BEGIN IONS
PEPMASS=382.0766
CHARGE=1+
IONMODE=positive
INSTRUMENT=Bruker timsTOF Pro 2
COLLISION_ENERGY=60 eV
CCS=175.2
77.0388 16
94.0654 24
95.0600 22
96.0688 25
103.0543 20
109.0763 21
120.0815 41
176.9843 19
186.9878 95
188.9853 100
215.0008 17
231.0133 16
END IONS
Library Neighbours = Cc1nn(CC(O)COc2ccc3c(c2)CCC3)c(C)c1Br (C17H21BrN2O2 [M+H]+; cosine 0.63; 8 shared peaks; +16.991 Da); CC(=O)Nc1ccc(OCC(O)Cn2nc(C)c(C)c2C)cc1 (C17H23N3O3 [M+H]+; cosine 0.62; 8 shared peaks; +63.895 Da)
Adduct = [M+H]+
Neutral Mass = 381.0688
Formula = C16H20BrN3O3
Precursor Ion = C16H21BrN3O3+
Groups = amide; alcohol; benzene ring; pyrazole; aryl bromide
Name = N-{4-[3-(4-bromo-3,5-dimethyl-1H-pyrazol-1-yl)-2-hydroxypropoxy]phenyl}acetamide
Smiles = n1(CC(O)COc2ccc(NC(C)=O)cc2)nc(C)c(Br)c1C
